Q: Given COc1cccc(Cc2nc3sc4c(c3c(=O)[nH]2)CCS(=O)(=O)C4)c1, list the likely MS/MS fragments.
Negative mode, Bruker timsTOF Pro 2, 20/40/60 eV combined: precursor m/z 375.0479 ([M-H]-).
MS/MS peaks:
[131.038, 8]; [132.045, 3]; [146.061, 6]; [267.060, 2] C15H11N2OS-; [293.039, 3]; [294.047, 3] C16H10N2O2S-; [295.055, 49] C16H11N2O2S-; [296.063, 41] C16H12N2O2S-; [311.087, 100] C17H15N2O2S-; [375.048, 45] C17H15N2O4S2-
